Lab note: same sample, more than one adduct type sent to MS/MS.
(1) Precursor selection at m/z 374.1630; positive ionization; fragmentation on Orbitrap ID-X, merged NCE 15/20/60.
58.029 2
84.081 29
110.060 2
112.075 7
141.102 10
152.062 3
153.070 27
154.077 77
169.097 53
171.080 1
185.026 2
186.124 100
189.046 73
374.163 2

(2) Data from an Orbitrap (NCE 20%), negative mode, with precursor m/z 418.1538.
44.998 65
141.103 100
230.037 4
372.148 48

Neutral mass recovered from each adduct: 373.1557 from 374.1630 as [M+H]+, 373.1556 from 418.1538 as [M+HCOO]-.
FORMULA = C20H24ClN3O2
FRAGMENTS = from the [M+H]+ precursor, 189.046 C12H10Cl+, 186.124 C8H16N3O2+, 169.097 C8H13N2O2+, 154.077 C12H10+, 84.081 C5H10N+
SMILES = CNC(=O)C1CCCN(C(=O)NC(C)c2ccc(Cl)c3ccccc23)C1
